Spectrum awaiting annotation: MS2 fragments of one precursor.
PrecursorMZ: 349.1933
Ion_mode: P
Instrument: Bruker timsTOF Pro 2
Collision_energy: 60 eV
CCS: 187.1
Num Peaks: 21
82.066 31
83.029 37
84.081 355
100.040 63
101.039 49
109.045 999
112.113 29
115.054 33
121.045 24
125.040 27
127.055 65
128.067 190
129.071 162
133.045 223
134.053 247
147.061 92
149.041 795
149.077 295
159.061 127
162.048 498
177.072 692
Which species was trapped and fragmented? [M+H]+
Monoisotopic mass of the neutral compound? 348.1849
Neutral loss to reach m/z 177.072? C8H16N2O2
Hallmark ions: 109.045 = fluorobenzyl, 84.081 = tetrahydropyridinium (piperidine type)
Neutral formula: C19H25FN2O3
Identify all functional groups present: urea; benzene ring; piperidine; furan; aryl fluoride
Best-matching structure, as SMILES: CCOC1CCN(C(=O)NC(C)c2oc3ccc(F)cc3c2C)CC1
